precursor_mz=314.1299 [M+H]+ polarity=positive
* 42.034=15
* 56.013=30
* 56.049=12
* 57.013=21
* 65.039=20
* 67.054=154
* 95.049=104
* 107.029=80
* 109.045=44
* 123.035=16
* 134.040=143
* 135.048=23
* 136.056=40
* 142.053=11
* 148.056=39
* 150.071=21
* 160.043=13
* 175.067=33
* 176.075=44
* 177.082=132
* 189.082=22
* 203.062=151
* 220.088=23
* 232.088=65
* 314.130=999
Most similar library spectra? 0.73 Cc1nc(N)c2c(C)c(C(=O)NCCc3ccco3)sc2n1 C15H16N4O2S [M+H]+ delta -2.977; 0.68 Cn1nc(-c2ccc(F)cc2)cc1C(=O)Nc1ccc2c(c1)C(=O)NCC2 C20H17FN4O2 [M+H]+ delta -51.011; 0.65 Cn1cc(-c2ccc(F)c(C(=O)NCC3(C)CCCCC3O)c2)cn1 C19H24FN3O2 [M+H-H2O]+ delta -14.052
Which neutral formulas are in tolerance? C17H16FN3O2 (-0.1 ppm), C11H24ClN3O3S (-0.2 ppm), C12H16F5N3O (+4.1 ppm), C10H13F2N9O (+4.8 ppm); 19 CHNOPSFCl formulas within 5 ppm
Formula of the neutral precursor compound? C17H16FN3O2
Suggested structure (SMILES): c1cc(-c2cc(C(=O)NCCc3ccoc3)n(C)n2)ccc1F
MS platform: Orbitrap ID-X, MSn scans merged into one pseudo-MS2
CE: merged NCE 15/20/40/45/60
